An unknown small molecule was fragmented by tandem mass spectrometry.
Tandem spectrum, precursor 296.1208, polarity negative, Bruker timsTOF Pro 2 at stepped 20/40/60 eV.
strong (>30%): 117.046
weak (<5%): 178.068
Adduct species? [M-H]-. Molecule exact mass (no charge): 297.1277. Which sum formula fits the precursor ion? C17H15FN3O-. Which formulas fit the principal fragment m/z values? 117.046 C7H5N2-. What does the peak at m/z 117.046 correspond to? C7H5N2-. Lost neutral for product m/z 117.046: C10H10FNO. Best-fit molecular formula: C17H16FN3O. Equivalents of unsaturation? 11. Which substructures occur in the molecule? amide, benzene ring, imidazole, aryl fluoride. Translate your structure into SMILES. CC(=O)NC(Cn1cnc2ccccc21)c1ccc(F)cc1.
